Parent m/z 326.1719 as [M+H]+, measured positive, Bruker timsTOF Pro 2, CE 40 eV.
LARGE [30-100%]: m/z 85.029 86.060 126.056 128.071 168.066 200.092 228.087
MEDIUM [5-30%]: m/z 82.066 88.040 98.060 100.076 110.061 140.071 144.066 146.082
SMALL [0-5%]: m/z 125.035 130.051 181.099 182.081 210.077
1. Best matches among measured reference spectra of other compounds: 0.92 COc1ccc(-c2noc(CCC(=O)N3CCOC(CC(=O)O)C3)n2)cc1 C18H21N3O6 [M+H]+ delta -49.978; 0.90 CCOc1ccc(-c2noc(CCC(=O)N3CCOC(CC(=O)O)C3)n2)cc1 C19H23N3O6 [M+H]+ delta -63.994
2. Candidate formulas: C11H19F4N7 (+2.5 ppm), C15H23N3O5 (+2.6 ppm), C13H25F2N3O2S (+3.3 ppm); 29 CHNOPSFCl formulas within 10 ppm
3. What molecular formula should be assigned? C15H23N3O5
4. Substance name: 2-{4-[3-(3-tert-butyl-1,2,4-oxadiazol-5-yl)propanoyl]morpholin-2-yl}acetic acid
5. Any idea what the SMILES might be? n1oc(CCC(=O)N2CCOC(CC(=O)O)C2)nc1C(C)(C)C
